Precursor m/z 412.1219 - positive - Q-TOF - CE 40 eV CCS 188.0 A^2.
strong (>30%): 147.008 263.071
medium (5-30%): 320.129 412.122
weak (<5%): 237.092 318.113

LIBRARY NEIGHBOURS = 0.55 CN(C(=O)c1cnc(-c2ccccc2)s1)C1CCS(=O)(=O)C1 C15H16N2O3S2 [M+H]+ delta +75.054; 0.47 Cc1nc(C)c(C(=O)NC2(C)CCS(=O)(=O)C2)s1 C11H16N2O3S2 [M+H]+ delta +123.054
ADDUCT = [M+H]+
FORMULA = C22H21NO5S
FRAGMENTS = 320.129 C20H18NO3+; 263.071 C17H11O3+
SMILES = Cc1c(-c2ccccc2)oc2c(C(=O)NCC3CCS(=O)(=O)C3)cccc2c1=O
